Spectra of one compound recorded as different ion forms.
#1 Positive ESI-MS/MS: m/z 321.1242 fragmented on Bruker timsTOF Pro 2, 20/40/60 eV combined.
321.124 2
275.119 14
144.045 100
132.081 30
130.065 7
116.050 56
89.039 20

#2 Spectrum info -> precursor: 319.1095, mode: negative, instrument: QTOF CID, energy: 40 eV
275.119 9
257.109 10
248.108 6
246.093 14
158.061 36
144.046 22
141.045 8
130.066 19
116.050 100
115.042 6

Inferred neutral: 320.1169 from 321.1242 as [M+H]+, 320.1168 from 319.1095 as [M-H]-
Question: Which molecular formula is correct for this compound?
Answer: C19H16N2O3
Question: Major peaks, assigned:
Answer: from the [M-H]- precursor, 246.093 C17H12NO-; 158.061 C10H8NO-; 144.046 C9H6NO-; 130.066 C9H8N-; 116.050 C8H6N-
Question: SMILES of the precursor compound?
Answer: O=C(c1cccc(CC#N)c1)N1Cc2ccccc2CC1C(=O)O
